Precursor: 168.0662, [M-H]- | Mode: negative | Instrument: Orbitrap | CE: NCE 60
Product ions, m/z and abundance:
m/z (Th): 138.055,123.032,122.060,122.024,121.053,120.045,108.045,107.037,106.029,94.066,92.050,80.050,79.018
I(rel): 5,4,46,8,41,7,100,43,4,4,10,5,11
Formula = C8H11NO3
Groups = alcohol; pyridine
Name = pyridoxine
Smiles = Cc1ncc(CO)c(CO)c1O
